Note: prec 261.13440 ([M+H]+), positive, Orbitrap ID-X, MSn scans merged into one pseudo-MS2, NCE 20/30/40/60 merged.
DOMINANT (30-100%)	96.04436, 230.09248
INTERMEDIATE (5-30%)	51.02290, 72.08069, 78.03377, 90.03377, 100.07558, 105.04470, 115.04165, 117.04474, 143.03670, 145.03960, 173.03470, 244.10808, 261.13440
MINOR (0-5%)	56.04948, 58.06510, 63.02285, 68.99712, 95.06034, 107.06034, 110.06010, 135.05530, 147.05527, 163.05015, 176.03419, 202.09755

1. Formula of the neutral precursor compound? C13H16N4O2
2. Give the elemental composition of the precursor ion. C13H17N4O2+
3. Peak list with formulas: 244.10808 C13H14N3O2+, 230.09248 C12H12N3O2+, 145.03960 C8H5N2O+, 105.04470 C6H5N2+, 96.04436 C5H6NO+
4. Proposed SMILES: c1c(-c2ccccn2)noc1C(=O)NCC(C)NC
